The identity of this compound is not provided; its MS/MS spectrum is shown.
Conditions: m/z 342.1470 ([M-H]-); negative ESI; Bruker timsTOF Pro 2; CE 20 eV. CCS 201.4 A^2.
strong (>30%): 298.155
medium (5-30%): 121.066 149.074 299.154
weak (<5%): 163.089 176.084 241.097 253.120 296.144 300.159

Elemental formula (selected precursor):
C18H20N3O4-
Exercise: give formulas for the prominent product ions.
298.155 C17H20N3O2-; 149.074 C8H9N2O-; 121.066 C8H9O-
Composition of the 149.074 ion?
C8H9N2O-
What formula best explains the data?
C18H21N3O4
Detected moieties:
carboxylic acid, methoxy, tertiary amine, benzene ring, pyrimidine
Structure, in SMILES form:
COCc1ncc2c(n1)CCN(C(C(=O)O)c1cccc(OC)c1)C2
